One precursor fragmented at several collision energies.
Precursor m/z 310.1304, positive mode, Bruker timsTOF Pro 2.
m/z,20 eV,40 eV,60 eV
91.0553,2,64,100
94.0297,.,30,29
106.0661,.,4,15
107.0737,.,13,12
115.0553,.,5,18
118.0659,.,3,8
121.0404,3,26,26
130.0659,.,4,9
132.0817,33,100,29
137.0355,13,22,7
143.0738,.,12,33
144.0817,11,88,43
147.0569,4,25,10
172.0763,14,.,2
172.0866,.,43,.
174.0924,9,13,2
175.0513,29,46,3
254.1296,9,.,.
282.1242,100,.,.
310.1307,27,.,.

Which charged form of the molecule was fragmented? [M+H]+. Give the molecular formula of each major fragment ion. 172.0866 C10H10N3+; 137.0355 C6H5N2O2+; 121.0404 C6H5N2O+; 94.0297 C5H4NO+; 91.0553 C7H7+. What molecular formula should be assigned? C16H15N5O2. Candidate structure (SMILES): Cc1ccc(-n2nnc(C(=O)Nc3ncccc3O)c2C)cc1. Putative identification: N-(3-hydroxypyridin-2-yl)-5-methyl-1-(4-methylphenyl)-1H-1,2,3-triazole-4-carboxamide.
